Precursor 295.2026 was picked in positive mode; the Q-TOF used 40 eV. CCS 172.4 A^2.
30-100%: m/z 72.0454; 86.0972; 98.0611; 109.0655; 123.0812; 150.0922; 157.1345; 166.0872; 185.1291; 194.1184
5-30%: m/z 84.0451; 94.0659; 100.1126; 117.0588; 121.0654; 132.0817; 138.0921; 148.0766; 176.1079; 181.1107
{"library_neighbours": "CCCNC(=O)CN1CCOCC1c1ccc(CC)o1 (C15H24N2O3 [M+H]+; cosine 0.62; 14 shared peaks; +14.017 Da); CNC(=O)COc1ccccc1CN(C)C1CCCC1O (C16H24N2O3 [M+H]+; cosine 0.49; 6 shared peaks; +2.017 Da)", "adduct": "[M+H]+", "formula": "C16H26N2O3", "groups": "amide; tertiary amine; morpholine; furan", "smiles": "CCc1ccc(C2COCCN2CC(=O)NCC(C)C)o1"}
